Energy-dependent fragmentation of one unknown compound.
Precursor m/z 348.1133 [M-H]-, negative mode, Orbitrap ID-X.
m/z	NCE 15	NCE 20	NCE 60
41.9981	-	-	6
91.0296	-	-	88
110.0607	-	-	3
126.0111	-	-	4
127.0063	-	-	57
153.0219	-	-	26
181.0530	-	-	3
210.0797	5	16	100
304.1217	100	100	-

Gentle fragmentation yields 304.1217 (C16H19ClN3O-) as the main ion, while stronger fragmentation makes 210.0797 (C10H13ClN3-) the main ion.
Major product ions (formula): 304.1217 C16H19ClN3O-, 210.0797 C10H13ClN3-, 153.0219 C7H6ClN2-, 127.0063 C5H4ClN2-, 91.0296 C5H3N2-. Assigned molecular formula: C17H20ClN3O3. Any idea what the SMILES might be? O=C(O)C1(C(=O)N2CCC(Nc3ncccc3Cl)CC2)CC=CC1.
